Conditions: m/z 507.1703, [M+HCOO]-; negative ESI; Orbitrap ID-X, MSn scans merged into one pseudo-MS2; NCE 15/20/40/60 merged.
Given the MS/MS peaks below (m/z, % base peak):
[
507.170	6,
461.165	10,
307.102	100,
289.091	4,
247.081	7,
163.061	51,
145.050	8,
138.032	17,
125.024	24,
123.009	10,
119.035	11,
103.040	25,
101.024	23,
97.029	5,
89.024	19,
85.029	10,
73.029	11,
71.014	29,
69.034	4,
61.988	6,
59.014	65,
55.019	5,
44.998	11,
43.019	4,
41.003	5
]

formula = C20H30O12
fragments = 307.102 C12H19O9-, 163.061 C6H11O5-, 103.040 C4H7O3-, 71.014 C3H3O2-, 59.014 C2H3O2-
class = Organic oxygen compounds > Organooxygen compounds > Carbohydrates and carbohydrate conjugates
smiles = COc1ccc(OC2OC(COC3OC(C)C(O)C(O)C3O)C(O)C(O)C2O)cc1OC
